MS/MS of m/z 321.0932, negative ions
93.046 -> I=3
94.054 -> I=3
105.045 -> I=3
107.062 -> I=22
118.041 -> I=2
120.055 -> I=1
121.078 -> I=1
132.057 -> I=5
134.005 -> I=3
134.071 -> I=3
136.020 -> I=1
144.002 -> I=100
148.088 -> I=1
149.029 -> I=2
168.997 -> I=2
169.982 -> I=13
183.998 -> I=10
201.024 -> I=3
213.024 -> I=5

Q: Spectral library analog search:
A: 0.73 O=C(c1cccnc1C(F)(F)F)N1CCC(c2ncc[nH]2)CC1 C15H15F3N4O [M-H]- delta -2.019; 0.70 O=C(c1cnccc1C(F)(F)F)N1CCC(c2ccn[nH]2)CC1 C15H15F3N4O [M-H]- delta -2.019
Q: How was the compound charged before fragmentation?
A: [M-H]-
Q: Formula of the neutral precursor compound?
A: C15H16ClFN4O
Q: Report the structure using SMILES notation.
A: CC1CN(CC(=O)Nc2ccc(Cl)c(F)c2)Cc2c[nH]nc21
Q: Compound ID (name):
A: N-(4-chloro-3-fluorophenyl)-2-{7-methyl-2H,4H,5H,6H,7H-pyrazolo[4,3-c]pyridin-5-yl}acetamide
Q: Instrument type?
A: Bruker timsTOF Pro 2
Q: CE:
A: 60 eV
Q: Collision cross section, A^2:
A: 177.9
